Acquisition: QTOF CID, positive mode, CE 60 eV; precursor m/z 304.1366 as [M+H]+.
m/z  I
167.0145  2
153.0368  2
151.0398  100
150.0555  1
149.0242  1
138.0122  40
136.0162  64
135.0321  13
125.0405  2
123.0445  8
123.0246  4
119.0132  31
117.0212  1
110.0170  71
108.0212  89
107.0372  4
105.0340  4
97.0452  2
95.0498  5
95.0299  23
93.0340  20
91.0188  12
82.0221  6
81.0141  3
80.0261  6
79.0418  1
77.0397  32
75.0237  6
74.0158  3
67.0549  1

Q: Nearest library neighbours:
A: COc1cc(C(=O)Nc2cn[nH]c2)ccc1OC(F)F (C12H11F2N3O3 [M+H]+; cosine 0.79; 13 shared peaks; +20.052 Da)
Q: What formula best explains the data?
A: C14H19F2NO4
Q: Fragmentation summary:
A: 123.0445 C7H7O2+; 119.0132 C7H3O2+; 93.0340 C6H5O+
Q: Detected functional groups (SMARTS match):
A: amide; alcohol; methoxy; benzene ring
Q: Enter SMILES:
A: COc1cccc(C(=O)NC(CO)C(C)C)c1OC(F)F
Q: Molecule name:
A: 2-(difluoromethoxy)-N-[(2S)-1-hydroxy-3-methylbutan-2-yl]-3-methoxybenzamide
